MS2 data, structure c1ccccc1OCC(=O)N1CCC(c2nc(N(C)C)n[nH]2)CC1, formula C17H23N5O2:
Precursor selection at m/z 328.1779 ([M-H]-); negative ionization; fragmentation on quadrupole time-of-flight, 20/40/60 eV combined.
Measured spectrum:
{m_z 328.1786; intensity 100; id C17H22N5O2- | m_z 194.1412; intensity 70; id C9H16N5- | m_z 93.0352; intensity 25; id C6H5O- | m_z 179.1177; intensity 15 | m_z 178.1095; intensity 8; id C8H12N5- | m_z 192.1253; intensity 8; id C9H14N5- | m_z 137.0829; intensity 5; id C6H9N4- | m_z 165.1143; intensity 4; id C8H13N4- | m_z 92.0507; intensity 4; id C6H6N- | m_z 150.0905; intensity 3; id C9H12NO- | m_z 122.0590; intensity 2 | m_z 177.1062; intensity 2}
CCS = 188.2
